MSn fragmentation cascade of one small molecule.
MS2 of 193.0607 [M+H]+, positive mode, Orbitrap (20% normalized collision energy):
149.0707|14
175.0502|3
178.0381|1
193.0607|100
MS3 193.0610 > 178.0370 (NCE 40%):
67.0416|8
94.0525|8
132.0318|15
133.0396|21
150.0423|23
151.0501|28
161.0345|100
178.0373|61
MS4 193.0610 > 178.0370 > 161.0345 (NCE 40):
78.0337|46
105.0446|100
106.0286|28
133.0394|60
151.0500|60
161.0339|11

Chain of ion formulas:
C9H9N2O3+ -(CH3)-> C8H6N2O3+ -(HO)-> C8H5N2O2+
formula: C9H8N2O3
smiles: Cn1ncc2c(O)cc(C(=O)O)cc21
